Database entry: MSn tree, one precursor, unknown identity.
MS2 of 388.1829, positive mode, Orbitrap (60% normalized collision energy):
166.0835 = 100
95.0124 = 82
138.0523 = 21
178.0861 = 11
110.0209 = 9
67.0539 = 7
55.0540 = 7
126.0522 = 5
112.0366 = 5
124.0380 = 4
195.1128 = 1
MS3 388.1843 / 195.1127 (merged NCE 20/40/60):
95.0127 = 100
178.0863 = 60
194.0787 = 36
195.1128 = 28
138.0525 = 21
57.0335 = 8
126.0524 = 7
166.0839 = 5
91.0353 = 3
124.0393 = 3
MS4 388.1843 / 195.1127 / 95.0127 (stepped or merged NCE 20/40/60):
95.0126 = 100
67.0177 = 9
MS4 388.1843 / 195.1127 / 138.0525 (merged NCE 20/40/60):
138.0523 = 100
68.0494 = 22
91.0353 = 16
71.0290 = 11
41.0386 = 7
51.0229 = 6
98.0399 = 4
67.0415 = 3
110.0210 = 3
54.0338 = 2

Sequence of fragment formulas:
C18H25F3N3O3+, minus C8H10F3NO gives C10H15N2O2+, minus C5H12N2 gives C5H3O2+
Q: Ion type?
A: [M+H]+
Q: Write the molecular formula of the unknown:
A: C18H24F3N3O3
Q: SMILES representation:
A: O=C(NC1CCN(C(=O)c2ccoc2)CC1)C1CCCN(CC(F)(F)F)C1
